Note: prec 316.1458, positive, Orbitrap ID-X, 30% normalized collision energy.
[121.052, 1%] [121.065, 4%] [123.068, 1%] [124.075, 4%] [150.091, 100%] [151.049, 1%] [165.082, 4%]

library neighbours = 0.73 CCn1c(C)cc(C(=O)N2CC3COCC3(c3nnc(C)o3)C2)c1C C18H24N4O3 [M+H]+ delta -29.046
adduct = [M+H]+
formula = C17H18FN3O2
fragments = 165.082 C9H10FN2+; 150.091 C9H12NO+; 124.075 C7H10NO+; 121.065 C8H9O+
smiles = COc1ccccc1NC(C)C(=O)NN=Cc1ccc(F)cc1
